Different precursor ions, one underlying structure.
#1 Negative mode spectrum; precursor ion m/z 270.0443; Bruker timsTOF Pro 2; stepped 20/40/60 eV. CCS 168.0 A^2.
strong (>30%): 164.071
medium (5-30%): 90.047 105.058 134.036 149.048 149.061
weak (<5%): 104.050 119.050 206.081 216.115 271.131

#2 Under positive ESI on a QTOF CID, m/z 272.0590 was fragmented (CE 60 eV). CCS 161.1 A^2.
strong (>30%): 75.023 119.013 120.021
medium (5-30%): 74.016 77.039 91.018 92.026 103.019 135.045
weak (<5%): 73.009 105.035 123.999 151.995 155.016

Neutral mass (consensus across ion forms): 271.0516 from 270.0443 as [M-H]-; 271.0517 from 272.0590 as [M+H]+
Which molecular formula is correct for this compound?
C11H13NO5S
Determine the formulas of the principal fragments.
from the [M+H]+ precursor, 120.021 C7H4O2+, 119.013 C7H3O2+, 103.019 C7H3O+, 75.023 C6H3+, 74.016 C6H2+
Structural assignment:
CNC(=O)CS(=O)(=O)c1ccc(C(=O)OC)cc1
Name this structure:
methyl 4-[(methylcarbamoyl)methanesulfonyl]benzoate
